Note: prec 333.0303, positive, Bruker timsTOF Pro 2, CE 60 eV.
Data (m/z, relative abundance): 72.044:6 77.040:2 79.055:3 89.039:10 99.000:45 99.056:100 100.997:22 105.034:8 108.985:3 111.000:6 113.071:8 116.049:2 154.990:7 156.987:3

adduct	[M+H]+
neutral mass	332.0234
precursor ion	C12H14ClN2O5S+
fragments	113.071 C5H9N2O+, 111.000 C6H4Cl+, 105.034 C7H5O+, 99.056 C4H7N2O+, 72.044 C3H6NO+
diagnostic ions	105.034 = benzoyl, 77.040 = phenyl
formula	C12H13ClN2O5S
rdbe	7
groups	carboxylic acid; lactam; sulfonamide; benzene ring; aryl chloride
smiles	CC1C(=O)N(C)CN1S(=O)(=O)c1ccc(C(=O)O)cc1Cl
